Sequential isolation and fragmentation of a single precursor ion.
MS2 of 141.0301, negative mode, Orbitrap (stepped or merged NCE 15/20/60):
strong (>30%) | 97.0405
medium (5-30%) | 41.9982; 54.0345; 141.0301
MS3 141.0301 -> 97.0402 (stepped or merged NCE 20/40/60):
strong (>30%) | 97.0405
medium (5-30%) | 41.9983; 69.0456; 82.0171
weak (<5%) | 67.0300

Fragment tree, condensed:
C5H5N2O3- -(CO2)-> C4H5N2O-
{"adduct": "[M-H]-", "formula": "C5H6N2O3", "smiles": "Cn1c(C(=O)O)c[nH]c1=O"}
